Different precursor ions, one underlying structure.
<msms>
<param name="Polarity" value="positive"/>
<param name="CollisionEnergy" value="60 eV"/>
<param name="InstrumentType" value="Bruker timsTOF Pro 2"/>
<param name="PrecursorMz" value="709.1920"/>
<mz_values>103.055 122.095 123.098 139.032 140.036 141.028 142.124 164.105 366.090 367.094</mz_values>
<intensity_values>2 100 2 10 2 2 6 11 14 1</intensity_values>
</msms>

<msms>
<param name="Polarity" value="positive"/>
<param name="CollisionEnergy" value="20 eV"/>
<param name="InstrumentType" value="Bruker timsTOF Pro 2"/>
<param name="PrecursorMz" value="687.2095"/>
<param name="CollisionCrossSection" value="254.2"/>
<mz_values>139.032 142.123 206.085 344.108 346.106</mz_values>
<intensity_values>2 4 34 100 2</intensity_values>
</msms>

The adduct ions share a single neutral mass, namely 343.1014 from 709.1920 as [2M+Na]+, 343.1011 from 687.2095 as [2M+H]+.
{"formula": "C16H22ClNO3S", "fragments": "from the [2M+H]+ precursor, 344.108 C16H23ClNO3S+, 206.085 C8H16NO3S+, 142.123 C8H16NO+", "smiles": "CC1CCN(C(=O)CS(=O)(=O)C(C)c2ccc(Cl)cc2)CC1"}
